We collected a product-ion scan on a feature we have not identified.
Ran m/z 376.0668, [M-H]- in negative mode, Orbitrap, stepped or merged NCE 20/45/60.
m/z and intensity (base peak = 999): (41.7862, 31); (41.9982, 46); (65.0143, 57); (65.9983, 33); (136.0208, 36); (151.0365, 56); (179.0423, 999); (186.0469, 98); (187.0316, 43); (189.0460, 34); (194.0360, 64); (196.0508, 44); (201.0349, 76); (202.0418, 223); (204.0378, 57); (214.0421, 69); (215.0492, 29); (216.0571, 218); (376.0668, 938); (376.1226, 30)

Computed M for [M-H]-: 376.0668 + 1.0073 = 377.0741
Mass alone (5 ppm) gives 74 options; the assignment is C18H14ClF2N3O2, error -0.5 ppm, RDBE 12.
Top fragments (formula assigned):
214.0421 C11H5FN3O-, loss of C7H8ClFO
202.0418 C10H5FN3O-, loss of C8H8ClFO
194.0360 C11H4N3O-, loss of C7H9ClF2O
186.0469 C10H5FN3-, loss of C8H8ClFO2
179.0423 C9H5F2N2-, loss of C9H8ClNO2
Which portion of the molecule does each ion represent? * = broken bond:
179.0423 *c1cn[nH]c1-c1c(F)cccc1F
Answer: C18H14ClF2N3O2, O=C(NCC(O)c1cccc(Cl)c1)c1cn[nH]c1-c1c(F)cccc1F
